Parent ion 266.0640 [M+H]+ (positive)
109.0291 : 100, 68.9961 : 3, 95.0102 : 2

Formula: C10H10F3NO4
Precursor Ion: C10H11F3NO4+
Rdbe: 5
Smiles: Cc1ccc(C(=O)NC(CC(=O)O)C(F)(F)F)o1
Name: 4,4,4-trifluoro-3-[(5-methylfuran-2-yl)formamido]butanoic acid
Instrument: Bruker timsTOF Pro 2
Collision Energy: 60 eV
Ccs: 148.3
